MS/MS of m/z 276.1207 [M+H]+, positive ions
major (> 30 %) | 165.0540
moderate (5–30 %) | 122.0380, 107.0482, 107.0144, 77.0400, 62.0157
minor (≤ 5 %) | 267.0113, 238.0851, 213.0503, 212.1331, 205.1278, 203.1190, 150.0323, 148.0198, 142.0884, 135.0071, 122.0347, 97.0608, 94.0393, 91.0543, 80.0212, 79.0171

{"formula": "C11H13N7O2", "precursor_ion": "C11H14N7O2+", "fragments": "77.0400 C6H5+", "smiles": "CNC(=O)NC(=O)CNc1cccc(-n2cnnn2)c1", "instrument": "Bruker timsTOF Pro 2", "collision_energy": "20/40/60 eV combined", "ccs": "158.1"}
